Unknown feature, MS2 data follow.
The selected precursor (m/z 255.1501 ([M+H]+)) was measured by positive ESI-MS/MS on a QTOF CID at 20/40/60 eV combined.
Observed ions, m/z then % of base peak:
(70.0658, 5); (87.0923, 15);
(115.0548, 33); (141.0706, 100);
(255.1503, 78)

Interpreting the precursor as [M+H]+ gives M = 255.1501 - 1.0073, i.e. 254.1428 Da.
There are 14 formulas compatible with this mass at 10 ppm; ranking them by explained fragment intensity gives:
C16H18N2O +3.6 ppm, 100%
C6H16F2N8O +5.2 ppm, 100%
C9H15FN8 +9.7 ppm, 100%
In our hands C16H18N2O and C9H15FN8 covered the product ions equally; we went with C16H18N2O (+3.6 ppm, RDBE 9).
Which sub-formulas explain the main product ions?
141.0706 C11H9+, loss of C5H10N2O
87.0923 C4H11N2+, loss of C12H8O
70.0658 C4H8N+, loss of C12H11NO; pyrrolinium (proline/pyrrolidine immonium)
Fragmentation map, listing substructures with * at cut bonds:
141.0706 *Cc1cccc2ccccc12
87.0923 *NC1CCNC1
70.0658 *C1CCNC1
Output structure O=C(Cc1cccc2ccccc12)NC1CCNC1, formula C16H18N2O.
